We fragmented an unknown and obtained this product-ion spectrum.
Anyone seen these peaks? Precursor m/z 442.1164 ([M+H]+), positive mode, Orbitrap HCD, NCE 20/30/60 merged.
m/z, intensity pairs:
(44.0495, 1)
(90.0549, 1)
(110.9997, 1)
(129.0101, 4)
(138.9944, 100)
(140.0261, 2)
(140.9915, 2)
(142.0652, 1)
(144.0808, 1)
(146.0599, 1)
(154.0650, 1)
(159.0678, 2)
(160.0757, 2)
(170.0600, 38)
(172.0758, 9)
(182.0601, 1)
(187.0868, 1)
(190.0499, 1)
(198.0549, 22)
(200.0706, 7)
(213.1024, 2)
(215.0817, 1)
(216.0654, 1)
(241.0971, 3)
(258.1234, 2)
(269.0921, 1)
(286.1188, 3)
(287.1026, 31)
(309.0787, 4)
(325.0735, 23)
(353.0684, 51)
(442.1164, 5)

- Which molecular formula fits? C22H20ClN3O5
- Predicted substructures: carboxylic acid, amide, benzene ring, pyridine, aryl chloride
- Which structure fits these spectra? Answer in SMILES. c1cc(C(=O)NC(Cc2cc(=O)[nH]c3ccccc23)C(=O)NC(C)C(=O)O)ccc1Cl
